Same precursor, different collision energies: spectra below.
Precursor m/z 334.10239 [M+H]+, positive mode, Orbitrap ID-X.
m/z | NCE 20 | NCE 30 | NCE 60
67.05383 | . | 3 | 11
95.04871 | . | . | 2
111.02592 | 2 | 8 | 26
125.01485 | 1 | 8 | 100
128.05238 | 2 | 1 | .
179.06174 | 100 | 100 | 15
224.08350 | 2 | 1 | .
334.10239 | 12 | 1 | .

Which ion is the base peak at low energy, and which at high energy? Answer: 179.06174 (C11H12Cl+) and 125.01485 (C7H6Cl+), respectively.
FORMULA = C18H20ClNOS
SMILES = O=C(NCCc1ccsc1)C1(c2ccc(Cl)cc2)CCCC1
